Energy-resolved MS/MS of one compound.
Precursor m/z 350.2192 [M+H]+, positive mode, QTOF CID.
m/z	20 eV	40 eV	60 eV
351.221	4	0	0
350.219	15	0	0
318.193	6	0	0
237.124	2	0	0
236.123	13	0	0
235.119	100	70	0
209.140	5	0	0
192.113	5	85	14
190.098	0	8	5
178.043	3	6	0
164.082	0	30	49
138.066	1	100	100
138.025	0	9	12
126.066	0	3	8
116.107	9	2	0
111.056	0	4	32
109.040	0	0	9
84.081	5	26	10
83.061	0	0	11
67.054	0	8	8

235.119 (C11H15N4O2+) rules the low-energy spectrum, and 138.066 (C6H8N3O+) rules the high-energy one.
{"fragments": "235.119 C11H15N4O2+, 192.113 C10H14N3O+, 164.082 C8H10N3O+, 138.066 C6H8N3O+, 111.056 C5H7N2O+, 84.081 C5H10N+, 83.061 C4H7N2+", "formula": "C17H27N5O3", "smiles": "Cn1ccnc(N2CCC(NC(=O)NCC3(OC)CCC3)CC2)c1=O"}
